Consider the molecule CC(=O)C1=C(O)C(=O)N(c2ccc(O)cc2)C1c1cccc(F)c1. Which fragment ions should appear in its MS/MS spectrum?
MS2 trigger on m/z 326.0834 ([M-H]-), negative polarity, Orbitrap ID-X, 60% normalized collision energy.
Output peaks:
Peak: 78.034 / 79 C5H4N-
Peak: 101.039 / 145
Peak: 106.029 / 149 C6H4NO-
Peak: 115.055 / 490
Peak: 121.045 / 646 C8H6F-
Peak: 134.024 / 961 C7H4NO2-
Peak: 135.061 / 999 C9H8F-
Peak: 148.032 / 521
Peak: 149.040 / 243
Peak: 163.056 / 240
Peak: 217.030 / 267
Peak: 218.037 / 172
